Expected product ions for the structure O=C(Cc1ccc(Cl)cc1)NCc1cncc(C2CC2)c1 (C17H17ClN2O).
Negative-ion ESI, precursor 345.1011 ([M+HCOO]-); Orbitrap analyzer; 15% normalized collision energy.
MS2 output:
s (30-100%): 44.9976
m (5-30%): 299.0945 [C17H16ClN2O-]	125.0155
